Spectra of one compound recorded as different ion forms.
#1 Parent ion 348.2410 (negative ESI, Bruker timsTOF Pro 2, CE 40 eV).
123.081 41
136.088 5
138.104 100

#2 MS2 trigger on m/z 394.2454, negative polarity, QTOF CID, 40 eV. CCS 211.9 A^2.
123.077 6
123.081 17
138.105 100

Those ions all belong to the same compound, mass 349.2483 from 348.2410 as [M-H]-; 349.2472 from 394.2454 as [M+HCOO]-.
{"formula": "C18H31N5O2", "fragments": "from the [M+HCOO]- precursor, 138.105 C7H12N3-; 123.081 C8H11O-", "smiles": "CCCc1cc(NC(=O)NC2CCN(CC3CCOC3)CC2)n(C)n1", "name": "3-(1-methyl-3-propyl-1H-pyrazol-5-yl)-1-{1-[(oxolan-3-yl)methyl]piperidin-4-yl}urea"}
